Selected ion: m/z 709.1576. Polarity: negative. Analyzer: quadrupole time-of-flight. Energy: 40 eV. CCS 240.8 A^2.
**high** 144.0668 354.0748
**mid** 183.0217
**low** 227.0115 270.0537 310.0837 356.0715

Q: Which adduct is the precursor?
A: [2M-H]-
Q: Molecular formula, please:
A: C16H18ClNO6
Q: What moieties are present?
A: carboxylic acid, amide, benzene ring, morpholine, aryl chloride
Q: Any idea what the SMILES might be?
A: O=C(O)CC1CN(C(=O)Cc2cc(Cl)c3c(c2)OCCO3)CCO1
Q: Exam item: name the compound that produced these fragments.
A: 2-{4-[2-(8-chloro-2,3-dihydro-1,4-benzodioxin-6-yl)acetyl]morpholin-2-yl}acetic acid
